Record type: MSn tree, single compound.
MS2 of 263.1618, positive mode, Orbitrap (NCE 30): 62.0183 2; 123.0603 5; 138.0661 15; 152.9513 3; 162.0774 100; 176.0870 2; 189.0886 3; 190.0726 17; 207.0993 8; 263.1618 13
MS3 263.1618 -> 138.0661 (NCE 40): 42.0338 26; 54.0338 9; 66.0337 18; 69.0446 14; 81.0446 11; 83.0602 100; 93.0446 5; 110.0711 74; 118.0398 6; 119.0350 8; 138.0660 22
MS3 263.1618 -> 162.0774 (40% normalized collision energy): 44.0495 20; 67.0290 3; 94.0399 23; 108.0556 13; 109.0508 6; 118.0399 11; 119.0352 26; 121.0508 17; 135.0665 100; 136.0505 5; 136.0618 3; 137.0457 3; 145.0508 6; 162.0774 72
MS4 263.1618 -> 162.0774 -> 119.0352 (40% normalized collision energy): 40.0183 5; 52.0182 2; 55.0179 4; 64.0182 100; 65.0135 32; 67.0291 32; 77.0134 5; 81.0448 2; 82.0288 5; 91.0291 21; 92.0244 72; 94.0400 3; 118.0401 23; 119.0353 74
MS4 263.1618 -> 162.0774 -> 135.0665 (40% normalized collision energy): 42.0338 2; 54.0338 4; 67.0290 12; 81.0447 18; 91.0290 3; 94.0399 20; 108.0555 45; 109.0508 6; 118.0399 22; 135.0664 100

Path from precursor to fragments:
C12H19N6O+ -(C5H11NO)-> C7H8N5+ -(C2H5N)-> C5H3N4+
C12H19N6O+ -(C5H11NO)-> C7H8N5+ -(CHN)-> C6H7N4+
{"adduct": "[M+H]+", "formula": "C12H18N6O", "smiles": "CC(Nc1ncnc2nc[nH]c12)C(=O)NC(C)(C)C"}
